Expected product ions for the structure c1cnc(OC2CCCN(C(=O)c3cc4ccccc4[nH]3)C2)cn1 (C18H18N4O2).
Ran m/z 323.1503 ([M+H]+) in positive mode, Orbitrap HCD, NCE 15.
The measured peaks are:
HIGH, above 30% of base peak: 227.1180. MID, 5-30%: 84.0806 / 144.0446 / 323.1503. LOW, below 5%: 110.0599 / 130.0651.
